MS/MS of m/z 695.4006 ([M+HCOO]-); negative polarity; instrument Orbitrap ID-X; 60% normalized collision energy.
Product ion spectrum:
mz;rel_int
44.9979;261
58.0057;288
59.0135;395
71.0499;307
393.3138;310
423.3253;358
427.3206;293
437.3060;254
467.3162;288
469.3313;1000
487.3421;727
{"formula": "C36H58O10", "smiles": "C12CC=C3C4C(C(=O)OC5OC(CO)C(O)C(O)C5O)(CCC(C)C4(C)O)CCC3(C)C1(C)CCC1C(C)(C)C(O)C(O)CC12C"}
